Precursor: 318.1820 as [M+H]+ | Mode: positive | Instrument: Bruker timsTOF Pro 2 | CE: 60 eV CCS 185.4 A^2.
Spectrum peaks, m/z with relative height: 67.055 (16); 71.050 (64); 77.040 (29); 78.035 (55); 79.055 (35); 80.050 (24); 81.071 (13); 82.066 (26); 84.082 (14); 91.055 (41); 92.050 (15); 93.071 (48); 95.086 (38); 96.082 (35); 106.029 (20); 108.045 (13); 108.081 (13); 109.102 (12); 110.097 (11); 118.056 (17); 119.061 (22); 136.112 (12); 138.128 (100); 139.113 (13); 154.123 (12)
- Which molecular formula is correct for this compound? C17H23N3O3
- Elucidated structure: CNC(=O)c1ccc(C(=O)N2CCC(C3CCCO3)CC2)cn1
- Name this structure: N-methyl-5-[4-(oxolan-2-yl)piperidine-1-carbonyl]pyridine-2-carboxamide
